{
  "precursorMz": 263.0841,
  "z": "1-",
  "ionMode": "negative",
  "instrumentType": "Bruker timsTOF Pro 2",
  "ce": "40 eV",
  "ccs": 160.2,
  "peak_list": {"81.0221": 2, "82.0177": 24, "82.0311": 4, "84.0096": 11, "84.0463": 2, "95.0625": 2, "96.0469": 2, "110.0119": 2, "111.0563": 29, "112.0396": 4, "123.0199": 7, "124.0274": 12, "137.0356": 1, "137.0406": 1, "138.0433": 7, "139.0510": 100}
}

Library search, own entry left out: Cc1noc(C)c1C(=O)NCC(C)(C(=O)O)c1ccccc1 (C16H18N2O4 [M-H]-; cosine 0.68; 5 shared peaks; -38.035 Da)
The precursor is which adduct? [M-H]-
Which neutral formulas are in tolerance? C15H17ClO2 (-1.3 ppm), C13H13FN2O3 (+1.3 ppm), C9H12N8S (+3.1 ppm), C7H15F3N2O5 (-7.3 ppm), C13H13F5 (-9.0 ppm); 26 CHNOPSFCl formulas within 10 ppm
Based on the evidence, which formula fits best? C13H13FN2O3
Enter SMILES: O=C1NC2(CC2)C(=O)NC1Cc1ccc(O)c(F)c1
Give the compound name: 6-[(3-fluoro-4-hydroxyphenyl)methyl]-4,7-diazaspiro[2.5]octane-5,8-dione
